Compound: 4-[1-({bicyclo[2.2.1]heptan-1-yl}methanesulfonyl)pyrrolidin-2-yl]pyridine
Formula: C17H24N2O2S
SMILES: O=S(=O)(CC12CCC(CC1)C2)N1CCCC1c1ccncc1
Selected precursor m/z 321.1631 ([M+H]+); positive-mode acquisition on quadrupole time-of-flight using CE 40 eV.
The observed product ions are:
strong (>30%): 147.0925 [C9H11N2+]
medium (5-30%): 321.1634 [C17H25N2O2S+] 120.0688 [C7H8N2+] 119.0610 [C7H7N2+] 93.0578 [C6H7N+]
weak (<5%): 145.0767 [C9H9N2+] 80.0495 [C5H6N+]
